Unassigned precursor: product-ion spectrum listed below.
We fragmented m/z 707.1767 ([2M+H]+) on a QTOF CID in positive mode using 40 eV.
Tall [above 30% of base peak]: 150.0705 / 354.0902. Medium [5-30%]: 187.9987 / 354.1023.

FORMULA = C15H16FN3O4S
SMILES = CNS(=O)(=O)c1cc(C(=O)N2CC(Nc3ccc(F)cc3)C2)co1
